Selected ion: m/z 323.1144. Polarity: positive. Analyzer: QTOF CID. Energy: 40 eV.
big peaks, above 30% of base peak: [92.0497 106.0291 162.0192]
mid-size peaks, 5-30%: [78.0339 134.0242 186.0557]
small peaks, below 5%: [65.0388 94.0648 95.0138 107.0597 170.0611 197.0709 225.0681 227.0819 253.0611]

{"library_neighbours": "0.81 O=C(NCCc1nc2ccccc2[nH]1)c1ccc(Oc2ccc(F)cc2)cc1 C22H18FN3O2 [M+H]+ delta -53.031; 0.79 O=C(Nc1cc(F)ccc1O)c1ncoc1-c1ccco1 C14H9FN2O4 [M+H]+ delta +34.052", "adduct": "[M+H]+", "neutral_mass": "322.1066", "formula": "C17H14N4O3", "fragments": "162.0192 C8H4NO3+, 106.0291 C6H4NO+, 92.0497 C6H6N+", "smiles": "N#CCCN(Cc1cccnc1)C(=O)c1ncoc1-c1ccco1"}
